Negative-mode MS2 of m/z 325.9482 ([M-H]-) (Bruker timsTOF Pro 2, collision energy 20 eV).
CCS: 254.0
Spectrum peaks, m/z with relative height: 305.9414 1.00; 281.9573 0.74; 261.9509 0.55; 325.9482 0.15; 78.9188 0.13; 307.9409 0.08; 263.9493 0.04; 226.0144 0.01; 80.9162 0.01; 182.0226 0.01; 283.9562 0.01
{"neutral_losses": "FH (hydrogen fluoride) to 305.9414, CO2 (carbon dioxide) to 281.9573", "formula": "C12H7BrFNO4", "groups": "carboxylic acid; amide; benzene ring; furan; aryl fluoride; aryl bromide", "smiles": "O=C(O)c1ccc(F)c(NC(=O)c2coc(Br)c2)c1", "name": "3-(5-bromofuran-3-amido)-4-fluorobenzoic acid"}
